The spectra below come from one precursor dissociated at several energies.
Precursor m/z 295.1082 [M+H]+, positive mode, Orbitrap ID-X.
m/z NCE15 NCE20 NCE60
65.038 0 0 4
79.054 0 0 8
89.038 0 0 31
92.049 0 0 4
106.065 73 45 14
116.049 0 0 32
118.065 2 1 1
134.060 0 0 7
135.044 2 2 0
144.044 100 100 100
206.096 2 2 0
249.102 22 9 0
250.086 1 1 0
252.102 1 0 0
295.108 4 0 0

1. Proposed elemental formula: C17H14N2O3
2. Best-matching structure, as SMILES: O=C(NC(C(=O)O)c1ccccc1)c1cc2ccccc2[nH]1
